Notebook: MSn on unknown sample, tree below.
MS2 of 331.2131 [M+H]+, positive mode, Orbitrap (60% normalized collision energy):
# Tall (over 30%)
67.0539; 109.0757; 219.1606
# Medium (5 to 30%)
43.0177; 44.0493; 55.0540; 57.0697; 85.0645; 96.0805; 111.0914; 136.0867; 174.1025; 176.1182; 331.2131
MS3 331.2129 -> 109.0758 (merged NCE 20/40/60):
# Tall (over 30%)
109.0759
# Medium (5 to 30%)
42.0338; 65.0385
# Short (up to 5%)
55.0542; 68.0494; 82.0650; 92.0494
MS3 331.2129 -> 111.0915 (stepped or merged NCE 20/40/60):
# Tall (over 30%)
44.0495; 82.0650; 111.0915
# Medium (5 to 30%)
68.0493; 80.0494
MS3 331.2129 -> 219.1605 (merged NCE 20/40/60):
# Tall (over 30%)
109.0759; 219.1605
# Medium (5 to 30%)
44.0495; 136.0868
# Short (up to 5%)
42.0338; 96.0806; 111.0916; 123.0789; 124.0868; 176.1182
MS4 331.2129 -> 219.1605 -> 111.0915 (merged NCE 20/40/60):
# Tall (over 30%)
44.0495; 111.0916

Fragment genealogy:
C18H27N4O2+ -(C12H18N2O2)-> C6H9N2+
C18H27N4O2+ -(C12H16N2O2)-> C6H11N2+
C18H27N4O2+ -(C6H8O2)-> C12H19N4+ -(C6H8N2)-> C6H11N2+
{"formula": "C18H26N4O2", "smiles": "C12CN(C(=O)C3CCOCC3)CC1CN(c1ncnc(C)c1C)C2"}
